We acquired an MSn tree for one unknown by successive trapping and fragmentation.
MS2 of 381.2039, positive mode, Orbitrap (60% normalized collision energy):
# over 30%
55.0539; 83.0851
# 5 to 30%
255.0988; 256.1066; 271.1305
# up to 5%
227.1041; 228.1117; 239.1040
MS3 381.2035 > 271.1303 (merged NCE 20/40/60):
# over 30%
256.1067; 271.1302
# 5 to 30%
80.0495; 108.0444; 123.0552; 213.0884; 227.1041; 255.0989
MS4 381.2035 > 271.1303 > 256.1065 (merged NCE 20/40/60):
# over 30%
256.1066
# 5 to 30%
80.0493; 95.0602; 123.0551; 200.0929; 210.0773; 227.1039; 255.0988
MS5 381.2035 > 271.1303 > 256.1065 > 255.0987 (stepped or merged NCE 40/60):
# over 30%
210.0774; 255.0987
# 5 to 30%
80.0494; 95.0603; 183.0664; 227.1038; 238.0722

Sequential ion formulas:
C20H25N6O2+ -(C7H10O)-> C13H15N6O+ -(CH3)-> C12H12N6O+ -(H)-> C12H11N6O+
{"adduct": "[M+H]+", "formula": "C20H24N6O2", "smiles": "COc1ccc(Nc2ncnc3c2cnn3C)cc1NC(=O)C1CCCCC1"}
